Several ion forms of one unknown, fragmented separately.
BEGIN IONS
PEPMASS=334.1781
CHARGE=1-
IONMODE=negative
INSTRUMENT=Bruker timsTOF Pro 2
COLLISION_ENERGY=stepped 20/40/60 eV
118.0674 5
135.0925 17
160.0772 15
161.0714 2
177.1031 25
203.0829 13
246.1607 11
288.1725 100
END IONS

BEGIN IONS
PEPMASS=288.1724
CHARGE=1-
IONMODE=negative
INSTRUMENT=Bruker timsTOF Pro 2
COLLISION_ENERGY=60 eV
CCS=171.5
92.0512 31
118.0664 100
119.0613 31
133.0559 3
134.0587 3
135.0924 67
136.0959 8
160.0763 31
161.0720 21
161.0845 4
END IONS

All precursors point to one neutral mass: 289.1799 from 334.1781 as [M+HCOO]-; 289.1797 from 288.1724 as [M-H]-.
{"formula": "C16H23N3O2", "fragments": "from the [M+HCOO]- precursor, 288.1725 C16H22N3O2-; 203.0829 C11H11N2O2-; 177.1031 C10H13N2O-; 160.0772 C10H10NO-; 135.0925 C8H11N2-", "smiles": "c1(C(C)NC(=O)NCC2CCC2)cccc(NC(C)=O)c1"}
